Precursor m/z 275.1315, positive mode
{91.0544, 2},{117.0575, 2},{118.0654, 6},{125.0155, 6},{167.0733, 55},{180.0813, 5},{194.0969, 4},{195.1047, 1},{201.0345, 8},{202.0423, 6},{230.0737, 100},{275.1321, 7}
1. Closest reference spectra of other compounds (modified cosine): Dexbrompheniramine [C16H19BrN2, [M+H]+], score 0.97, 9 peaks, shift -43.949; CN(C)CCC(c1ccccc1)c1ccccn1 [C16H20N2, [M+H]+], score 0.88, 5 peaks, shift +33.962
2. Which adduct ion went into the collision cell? [M+H]+
3. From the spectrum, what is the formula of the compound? C16H19ClN2
4. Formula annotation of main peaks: 230.0737 C14H13ClN+, 202.0423 C12H9ClN+, 201.0345 C12H8ClN+, 167.0733 C12H9N+, 118.0654 C8H8N+
5. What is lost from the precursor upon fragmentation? C2H7N (dimethylamine or ethylamine) to 230.0737
6. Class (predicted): Pheniramines
7. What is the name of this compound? Dexchlorpheniramine
8. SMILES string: c1cc(Cl)ccc1C(CCN(C)C)c1ccccn1
9. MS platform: Orbitrap ID-X
10. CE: merged NCE 15/20/60
